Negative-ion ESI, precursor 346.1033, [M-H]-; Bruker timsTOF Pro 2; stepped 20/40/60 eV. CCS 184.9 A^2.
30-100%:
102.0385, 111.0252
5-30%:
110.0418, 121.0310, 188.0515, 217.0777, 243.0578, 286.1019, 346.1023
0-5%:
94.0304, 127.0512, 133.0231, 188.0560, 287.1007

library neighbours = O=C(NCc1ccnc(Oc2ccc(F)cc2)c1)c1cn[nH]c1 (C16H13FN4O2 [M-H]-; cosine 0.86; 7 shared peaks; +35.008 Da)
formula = C17H18FN3O2S
smiles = O=C(NCc1cccnc1Oc1cccc(F)c1)N1CCSCC1
